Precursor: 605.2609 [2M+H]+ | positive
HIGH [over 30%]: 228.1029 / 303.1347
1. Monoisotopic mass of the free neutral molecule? 302.1267
2. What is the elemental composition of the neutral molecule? C16H18N2O4
3. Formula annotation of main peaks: 303.1347 C16H19N2O4+, 228.1029 C14H14NO2+
4. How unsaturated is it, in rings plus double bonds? 9
5. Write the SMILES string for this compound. O=C(O)CNC(=O)c1ccc(NC(=O)C2CC3(CC3)C2)cc1
6. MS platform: Bruker timsTOF Pro 2
7. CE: 20 eV
8. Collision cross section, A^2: 251.5
